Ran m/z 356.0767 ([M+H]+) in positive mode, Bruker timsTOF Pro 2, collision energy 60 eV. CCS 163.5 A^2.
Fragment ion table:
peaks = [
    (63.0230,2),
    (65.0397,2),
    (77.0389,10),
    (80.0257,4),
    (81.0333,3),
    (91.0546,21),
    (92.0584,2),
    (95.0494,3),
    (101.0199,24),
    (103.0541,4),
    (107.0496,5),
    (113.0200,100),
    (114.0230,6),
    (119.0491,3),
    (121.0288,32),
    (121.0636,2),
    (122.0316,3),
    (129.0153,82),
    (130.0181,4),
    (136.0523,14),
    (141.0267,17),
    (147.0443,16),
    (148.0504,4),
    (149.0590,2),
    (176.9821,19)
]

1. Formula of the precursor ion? C16H16F2NO4S+
2. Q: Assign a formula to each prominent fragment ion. 176.9821 C6H3F2O2S+; 147.0443 C9H7O2+; 136.0523 C8H8O2+; 121.0288 C7H5O2+; 113.0200 C6H3F2+; 107.0496 C7H7O+; 91.0546 C7H7+; 77.0389 C6H5+
3. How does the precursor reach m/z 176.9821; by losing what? C10H13NO2
4. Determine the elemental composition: C16H15F2NO4S
5. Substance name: N-[(2,3-dihydro-1,4-benzodioxin-2-yl)methyl]-2,4-difluoro-N-methylbenzene-1-sulfonamide
6. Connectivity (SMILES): CN(CC1COc2ccccc2O1)S(=O)(=O)c1ccc(F)cc1F
